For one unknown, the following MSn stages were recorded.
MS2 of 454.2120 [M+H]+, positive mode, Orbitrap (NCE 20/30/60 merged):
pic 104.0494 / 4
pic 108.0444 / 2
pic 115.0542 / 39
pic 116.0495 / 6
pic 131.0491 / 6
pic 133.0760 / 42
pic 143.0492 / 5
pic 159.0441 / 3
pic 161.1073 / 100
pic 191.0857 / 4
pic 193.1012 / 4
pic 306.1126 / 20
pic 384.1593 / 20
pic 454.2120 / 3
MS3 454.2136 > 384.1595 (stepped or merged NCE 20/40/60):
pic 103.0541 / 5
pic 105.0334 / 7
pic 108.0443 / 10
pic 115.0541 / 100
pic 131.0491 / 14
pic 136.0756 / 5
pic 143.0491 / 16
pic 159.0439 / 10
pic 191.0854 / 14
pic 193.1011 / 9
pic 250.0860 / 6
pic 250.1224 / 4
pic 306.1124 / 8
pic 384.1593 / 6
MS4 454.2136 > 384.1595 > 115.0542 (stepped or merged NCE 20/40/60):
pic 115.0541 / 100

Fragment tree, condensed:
C28H28N3O3+ -(C3H6N2)-> C25H22NO3+ -(C16H15NO3)-> C9H7+
Formula: C28H27N3O3
Top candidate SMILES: C1CCN2C(c3ccccc3)C3C(=O)N(c4ccc(OCC)cc4)C(=O)C3(c3ccccc3)N12
